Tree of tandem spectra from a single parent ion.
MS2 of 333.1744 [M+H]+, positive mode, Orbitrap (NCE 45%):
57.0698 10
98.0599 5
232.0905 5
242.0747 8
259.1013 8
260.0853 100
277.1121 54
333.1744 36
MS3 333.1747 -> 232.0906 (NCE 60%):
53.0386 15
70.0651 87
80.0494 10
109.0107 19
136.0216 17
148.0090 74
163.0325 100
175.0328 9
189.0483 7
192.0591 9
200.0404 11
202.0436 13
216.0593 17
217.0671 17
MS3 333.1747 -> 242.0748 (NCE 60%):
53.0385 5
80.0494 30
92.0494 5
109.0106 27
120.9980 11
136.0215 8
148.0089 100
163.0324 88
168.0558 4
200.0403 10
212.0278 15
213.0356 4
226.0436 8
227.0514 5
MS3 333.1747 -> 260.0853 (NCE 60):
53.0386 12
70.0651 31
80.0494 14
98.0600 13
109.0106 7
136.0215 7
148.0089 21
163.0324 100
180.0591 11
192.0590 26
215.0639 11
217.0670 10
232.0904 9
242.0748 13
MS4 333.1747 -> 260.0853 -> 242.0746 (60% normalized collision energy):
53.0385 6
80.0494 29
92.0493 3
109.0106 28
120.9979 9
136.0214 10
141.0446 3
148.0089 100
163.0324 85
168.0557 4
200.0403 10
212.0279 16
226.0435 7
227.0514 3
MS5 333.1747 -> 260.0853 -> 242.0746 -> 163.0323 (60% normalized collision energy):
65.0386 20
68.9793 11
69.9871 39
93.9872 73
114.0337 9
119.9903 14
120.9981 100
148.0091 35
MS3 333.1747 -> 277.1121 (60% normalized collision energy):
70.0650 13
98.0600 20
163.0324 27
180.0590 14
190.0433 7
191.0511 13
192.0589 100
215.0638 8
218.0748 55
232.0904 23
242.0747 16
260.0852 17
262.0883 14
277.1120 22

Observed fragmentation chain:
C17H25N4OS+ -(C5H11NO)-> C12H14N3S+
C17H25N4OS+ -(C4H13NO)-> C13H12N3S+
C17H25N4OS+ -(C4H11N)-> C13H14N3OS+ -(H2O)-> C13H12N3S+ -(C5H5N)-> C8H7N2S+
C17H25N4OS+ -(C4H8)-> C13H17N4OS+
formula: C17H24N4OS
smiles: CCc1cc2c(N3CCC(C(=O)NC(C)(C)C)C3)ncnc2s1
name: N-tert-butyl-1-{6-ethylthieno[2,3-d]pyrimidin-4-yl}pyrrolidine-3-carboxamide
